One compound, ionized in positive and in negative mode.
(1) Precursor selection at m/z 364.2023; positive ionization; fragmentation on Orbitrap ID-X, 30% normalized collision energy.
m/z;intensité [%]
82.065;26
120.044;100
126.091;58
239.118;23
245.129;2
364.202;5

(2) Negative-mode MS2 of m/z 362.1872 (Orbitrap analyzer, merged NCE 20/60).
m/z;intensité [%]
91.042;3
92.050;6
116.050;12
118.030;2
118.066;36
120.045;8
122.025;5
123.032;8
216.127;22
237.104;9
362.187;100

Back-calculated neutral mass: 363.1950 from 364.2023 as [M+H]+; 363.1945 from 362.1872 as [M-H]-.
Formula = C22H25N3O2
Fragments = from the [M-H]- precursor, 237.104 C15H13N2O-; 216.127 C13H16N2O-; 120.045 C7H6NO-; 118.066 C8H8N-; 116.050 C8H6N-
Smiles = N1CCC(CCC(=O)Nc2ccc(C(=O)N3CCc4ccccc43)cc2)C1
